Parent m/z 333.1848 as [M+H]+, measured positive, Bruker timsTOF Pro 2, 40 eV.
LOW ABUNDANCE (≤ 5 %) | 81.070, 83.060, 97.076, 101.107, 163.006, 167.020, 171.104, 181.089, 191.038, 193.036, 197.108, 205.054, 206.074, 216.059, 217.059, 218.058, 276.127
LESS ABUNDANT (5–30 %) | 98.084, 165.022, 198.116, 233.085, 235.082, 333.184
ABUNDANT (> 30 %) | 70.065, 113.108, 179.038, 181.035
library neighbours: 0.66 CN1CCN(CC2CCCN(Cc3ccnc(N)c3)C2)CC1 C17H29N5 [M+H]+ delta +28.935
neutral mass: 332.1768
candidate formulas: C18H25ClN4 (+2.3 ppm), C18H27F3S (-3.1 ppm), C17H29ClO4 (+6.3 ppm), C15H28F4OS (-6.6 ppm), C13H27F3N2O2S (+9.0 ppm); 33 CHNOPSFCl formulas within 10 ppm
formula: C18H25ClN4
precursor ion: C18H26ClN4+
fragments: 233.085 C13H14ClN2+; 179.038 C9H8ClN2+; 165.022 C8H6ClN2+; 113.108 C6H13N2+; 70.065 C4H8N+
smiles: CN1CCN(CC2CCCN(c3c(Cl)cccc3C#N)C2)CC1
name: 3-chloro-2-{3-[(4-methylpiperazin-1-yl)methyl]piperidin-1-yl}benzonitrile
